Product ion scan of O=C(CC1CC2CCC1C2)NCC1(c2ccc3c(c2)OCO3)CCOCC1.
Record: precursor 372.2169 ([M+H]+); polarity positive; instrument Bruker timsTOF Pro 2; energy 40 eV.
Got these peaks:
95.0863;22 / 97.0655;9 / 109.1019;67 / 114.0917;5 / 115.0550;7 / 117.0710;5 / 135.0448;34 / 137.0970;7 / 143.0500;11 / 143.0861;13 / 145.0658;15 / 154.1235;20 / 159.0808;6 / 160.0527;7 / 171.0817;26 / 173.0604;64 / 175.0768;22 / 189.0918;4 / 201.0922;100 / 219.1021;17
